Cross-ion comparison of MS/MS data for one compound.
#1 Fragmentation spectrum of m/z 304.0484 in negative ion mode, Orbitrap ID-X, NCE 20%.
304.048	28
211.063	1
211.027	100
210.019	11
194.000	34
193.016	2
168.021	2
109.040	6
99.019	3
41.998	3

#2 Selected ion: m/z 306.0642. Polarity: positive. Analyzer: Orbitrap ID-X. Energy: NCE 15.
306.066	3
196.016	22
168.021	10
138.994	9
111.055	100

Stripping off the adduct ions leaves 305.0557 from 304.0484 as [M-H]-; 305.0569 from 306.0642 as [M+H]+.
FORMULA: C14H12ClN3O3
FRAGMENTS: from the [M-H]- precursor, 211.027 C9H8ClN2O2-; 194.000 C9H5ClNO2-; 109.040 C5H5N2O-; 99.019 C3H3N2O2-
SMILES: O=C(CNC(=O)c1ccc(Cl)cc1)NN=Cc1ccoc1
